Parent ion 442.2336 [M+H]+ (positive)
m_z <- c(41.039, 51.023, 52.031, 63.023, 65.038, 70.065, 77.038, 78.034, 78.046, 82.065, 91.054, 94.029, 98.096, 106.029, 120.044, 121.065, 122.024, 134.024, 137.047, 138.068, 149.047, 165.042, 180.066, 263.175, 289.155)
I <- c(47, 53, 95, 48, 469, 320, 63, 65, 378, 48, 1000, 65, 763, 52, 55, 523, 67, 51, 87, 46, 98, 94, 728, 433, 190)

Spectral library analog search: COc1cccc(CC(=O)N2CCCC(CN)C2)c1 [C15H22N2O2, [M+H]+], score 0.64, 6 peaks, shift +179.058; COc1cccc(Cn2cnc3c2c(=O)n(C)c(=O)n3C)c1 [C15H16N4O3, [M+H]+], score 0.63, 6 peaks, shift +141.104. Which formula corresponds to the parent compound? C24H31N3O5. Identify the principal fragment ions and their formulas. 263.175 C15H23N2O2+; 180.066 C9H10NO3+; 121.065 C8H9O+; 98.096 C6H12N+; 91.054 C7H7+; 78.046 C6H6+; 70.065 C4H8N+; 65.038 C5H5+. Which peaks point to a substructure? 91.054 = benzyl/tropylium. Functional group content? amide, methoxy, urea, benzene ring, piperidine. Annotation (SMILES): COc1cccc(CNC(=O)C2(C)CCCN(C(=O)Nc3cc(OC)cc(OC)c3)C2)c1. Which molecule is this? N1-(3,5-DIMETHOXYPHENYL)-N3-[(3-METHOXYPHENYL)METHYL]-3-METHYLPIPERIDINE-1,3-DICARBOXAMIDE. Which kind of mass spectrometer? Orbitrap ID-X, MSn scans merged into one pseudo-MS2. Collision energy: stepped or merged NCE 20/30/40/60.
